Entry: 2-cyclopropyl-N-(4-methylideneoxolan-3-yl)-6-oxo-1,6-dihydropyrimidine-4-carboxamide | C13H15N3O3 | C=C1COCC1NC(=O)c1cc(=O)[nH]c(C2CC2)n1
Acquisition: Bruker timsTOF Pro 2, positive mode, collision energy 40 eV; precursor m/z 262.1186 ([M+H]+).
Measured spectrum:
30-100%: m/z 68.050 [C4H6N+] 83.049 [C5H7O+] 135.056 [C7H7N2O+] 162.066 [C8H8N3O+]
5-30%: m/z 68.014 [C3H2NO+] 81.044 [C4H5N2+] 163.052 [C8H7N2O2+] 180.077 [C8H10N3O2+]
0-5%: m/z 80.050 [C5H6N+] 82.064 [C5H8N+] 85.040 109.040 [C5H5N2O+] 137.033 [C6H5N2O2+] 176.082 [C9H10N3O+]
Collision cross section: 164.9
